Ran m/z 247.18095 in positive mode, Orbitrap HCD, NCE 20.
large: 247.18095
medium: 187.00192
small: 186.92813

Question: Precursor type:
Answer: [M+H]+
Question: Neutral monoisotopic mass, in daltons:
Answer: 246.1732
Question: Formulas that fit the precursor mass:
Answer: C15H22N2O (+1.9 ppm), C12H23FN2O2 (-2.8 ppm), C13H27O2P (-4.8 ppm)
Question: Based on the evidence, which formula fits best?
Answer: C15H22N2O
Question: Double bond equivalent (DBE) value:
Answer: 6
